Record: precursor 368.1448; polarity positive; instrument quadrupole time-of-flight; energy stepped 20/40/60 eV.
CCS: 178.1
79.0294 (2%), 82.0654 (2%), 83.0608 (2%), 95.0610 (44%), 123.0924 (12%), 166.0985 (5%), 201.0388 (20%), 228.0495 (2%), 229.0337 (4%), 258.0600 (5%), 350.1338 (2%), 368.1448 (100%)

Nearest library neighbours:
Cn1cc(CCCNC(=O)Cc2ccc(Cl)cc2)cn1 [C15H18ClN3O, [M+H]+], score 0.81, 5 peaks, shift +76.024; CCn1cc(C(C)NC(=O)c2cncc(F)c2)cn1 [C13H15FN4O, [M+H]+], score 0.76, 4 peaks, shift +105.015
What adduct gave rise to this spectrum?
[M+H]+
Monoisotopic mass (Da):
367.1368
What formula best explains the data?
C15H16F3N7O
Translate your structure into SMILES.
Cc1cc(C(=O)NCCCc2cnn(C)c2)n2nc(C(F)(F)F)nc2n1
